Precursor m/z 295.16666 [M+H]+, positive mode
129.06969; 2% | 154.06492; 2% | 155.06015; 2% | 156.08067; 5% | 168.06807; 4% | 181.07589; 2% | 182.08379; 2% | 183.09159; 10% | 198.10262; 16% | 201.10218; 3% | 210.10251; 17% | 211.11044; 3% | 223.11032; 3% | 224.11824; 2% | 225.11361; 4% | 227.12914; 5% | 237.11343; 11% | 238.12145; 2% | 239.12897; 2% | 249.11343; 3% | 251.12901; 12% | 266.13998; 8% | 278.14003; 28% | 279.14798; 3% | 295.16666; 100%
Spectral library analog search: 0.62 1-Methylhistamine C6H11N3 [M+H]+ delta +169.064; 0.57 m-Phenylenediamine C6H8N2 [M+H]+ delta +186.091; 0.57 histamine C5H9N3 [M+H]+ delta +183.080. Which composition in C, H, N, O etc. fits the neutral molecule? C16H18N6. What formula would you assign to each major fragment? 278.14003 C16H16N5+, 266.13998 C15H16N5+, 198.10262 C12H12N3+, 183.09159 C12H11N2+, 168.06807 C11H8N2+. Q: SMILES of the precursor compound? Cc1cc(-c2ccnc(Nc3cnn(C)c3)n2)ccc1CN. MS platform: Orbitrap ID-X, MSn scans merged into one pseudo-MS2. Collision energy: merged NCE 20/40/45/60.
